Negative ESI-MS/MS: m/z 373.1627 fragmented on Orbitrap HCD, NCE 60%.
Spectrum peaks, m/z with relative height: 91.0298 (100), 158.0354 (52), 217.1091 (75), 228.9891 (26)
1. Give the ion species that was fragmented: [M+Cl]-
2. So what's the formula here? C14H25F3N4O2
3. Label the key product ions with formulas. 91.0298 C5H3N2-
4. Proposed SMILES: CN1CCN(C)C(CNC(=O)N2CCC(O)(C(F)(F)F)CC2)C1
